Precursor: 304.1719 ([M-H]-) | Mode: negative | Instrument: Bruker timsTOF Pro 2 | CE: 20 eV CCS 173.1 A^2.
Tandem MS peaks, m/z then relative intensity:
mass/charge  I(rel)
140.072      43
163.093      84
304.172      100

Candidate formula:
C18H24FNO2
Major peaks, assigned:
163.093 C11H12F-, 140.072 C7H10NO2-
The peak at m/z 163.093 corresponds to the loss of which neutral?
C7H11NO2
What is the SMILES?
O=C(NCC1CCCC1O)C1(c2cccc(F)c2)CCCC1
